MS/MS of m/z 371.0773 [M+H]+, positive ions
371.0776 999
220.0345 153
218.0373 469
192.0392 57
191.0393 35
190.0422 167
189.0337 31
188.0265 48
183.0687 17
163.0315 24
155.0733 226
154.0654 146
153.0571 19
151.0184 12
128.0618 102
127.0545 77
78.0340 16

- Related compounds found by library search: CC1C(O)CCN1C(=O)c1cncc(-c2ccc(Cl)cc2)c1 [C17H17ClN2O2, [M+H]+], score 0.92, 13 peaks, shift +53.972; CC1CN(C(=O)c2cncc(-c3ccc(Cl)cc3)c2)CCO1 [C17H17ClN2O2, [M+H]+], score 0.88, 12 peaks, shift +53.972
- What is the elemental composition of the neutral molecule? C17H14ClF3N2O2
- Fragment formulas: 190.0422 C11H9ClN+; 188.0265 C11H7ClN+; 154.0654 C11H8N+
- Assigned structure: O=C(c1cncc(-c2ccc(Cl)cc2)c1)N1CCC(O)(C(F)(F)F)C1
- Instrument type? Bruker timsTOF Pro 2
- Which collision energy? 20/40/60 eV combined
- Collision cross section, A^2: 189.2
